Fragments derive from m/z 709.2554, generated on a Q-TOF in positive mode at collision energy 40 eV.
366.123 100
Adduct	[2M+Na]+
Neutral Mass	343.1332
Formula	C18H18FN3O3
